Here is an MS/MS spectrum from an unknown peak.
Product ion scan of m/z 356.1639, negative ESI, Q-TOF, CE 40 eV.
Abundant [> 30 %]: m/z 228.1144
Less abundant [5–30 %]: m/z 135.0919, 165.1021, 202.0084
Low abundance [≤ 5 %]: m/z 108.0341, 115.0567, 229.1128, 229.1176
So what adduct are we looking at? [M-H]-. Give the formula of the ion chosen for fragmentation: C19H22N3O4-. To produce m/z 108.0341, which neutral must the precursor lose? C14H18NO3. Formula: C19H23N3O4. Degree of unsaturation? 10. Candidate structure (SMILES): O1CCC(n2ncc(C(=O)N(C)Cc3ccc(C(=O)O)cc3)c2C)CC1. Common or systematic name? 4-({N-methyl-1-[5-methyl-1-(oxan-4-yl)-1H-pyrazol-4-yl]formamido}methyl)benzoic acid.
